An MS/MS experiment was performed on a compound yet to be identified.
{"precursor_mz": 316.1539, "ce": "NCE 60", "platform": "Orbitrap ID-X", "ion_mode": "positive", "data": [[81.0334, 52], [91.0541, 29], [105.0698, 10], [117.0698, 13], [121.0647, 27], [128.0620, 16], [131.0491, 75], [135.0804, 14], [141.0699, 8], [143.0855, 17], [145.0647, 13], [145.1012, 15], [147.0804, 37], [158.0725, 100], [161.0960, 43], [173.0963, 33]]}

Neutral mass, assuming [M+H]+: 316.1539 - 1.0073 = 315.1466 Da.
17 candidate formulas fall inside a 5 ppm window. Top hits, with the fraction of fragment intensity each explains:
C16H23F2NOS -0.7 ppm, 98%
C18H21NO4 -1.4 ppm, 100%
C12H22N5O3P +1.9 ppm, 98%
C11H18FN7O3 +3.5 ppm, 92%
C11H21N7O2S -3.6 ppm, 92%
Given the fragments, C18H21NO4 is the most plausible formula (-1.4 ppm; RDBE 9).
Main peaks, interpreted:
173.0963 C12H13O+, loss of C6H9NO3
161.0960 C11H13O+, loss of C7H9NO3
158.0725 C11H10O+, loss of C7H12NO3
147.0804 C10H11O+, loss of C8H11NO3
131.0491 C9H7O+, loss of C9H15NO3
91.0541 C7H7+, loss of C11H15NO4
81.0334 C5H5O+, loss of C13H17NO3
Identified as COc1ccccc1C1(C(=O)NCc2ccco2)CCOCC1 (molecular formula C18H21NO4).
